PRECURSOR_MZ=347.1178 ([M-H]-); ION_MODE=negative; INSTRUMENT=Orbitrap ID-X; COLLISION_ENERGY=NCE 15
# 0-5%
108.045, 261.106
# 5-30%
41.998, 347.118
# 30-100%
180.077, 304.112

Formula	C16H20N4O3S
Smiles	CC(Cc1ccsc1)NC(=O)NCc1cn(C2CC2)c(=O)[nH]c1=O
